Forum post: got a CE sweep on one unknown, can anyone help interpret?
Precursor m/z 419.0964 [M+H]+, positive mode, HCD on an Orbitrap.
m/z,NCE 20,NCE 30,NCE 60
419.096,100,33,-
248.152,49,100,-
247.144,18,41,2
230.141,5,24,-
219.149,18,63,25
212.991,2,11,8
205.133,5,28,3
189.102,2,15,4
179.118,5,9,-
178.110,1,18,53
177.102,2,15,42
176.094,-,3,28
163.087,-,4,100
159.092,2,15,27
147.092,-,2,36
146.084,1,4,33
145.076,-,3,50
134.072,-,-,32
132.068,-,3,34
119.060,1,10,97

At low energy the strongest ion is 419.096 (C20H24BrN2O3+), but at high energy 163.087 (C9H11N2O+) outgrows it.
Question: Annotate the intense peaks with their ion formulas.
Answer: 248.152 C14H20N2O2+; 247.144 C14H19N2O2+; 230.141 C14H18N2O+; 219.149 C13H19N2O+; 212.991 C9H10BrO+; 205.133 C12H17N2O+; 189.102 C11H13N2O+; 178.110 C10H14N2O+
Question: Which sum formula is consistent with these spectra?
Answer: C20H23BrN2O3
Question: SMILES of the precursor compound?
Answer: CC(C)(Oc1ccc(Br)cc1)C(=O)Nc1ccccc1N1CCOCC1
